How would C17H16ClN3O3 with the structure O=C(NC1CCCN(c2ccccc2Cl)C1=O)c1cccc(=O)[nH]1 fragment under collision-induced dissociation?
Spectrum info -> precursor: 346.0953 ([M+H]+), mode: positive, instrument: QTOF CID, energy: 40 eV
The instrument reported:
208.0526 <5> / 180.0577 <100> / 140.0265 <10> / 138.0107 <8> / 122.0240 <6> / 94.0292 <9>
CCS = 178.5
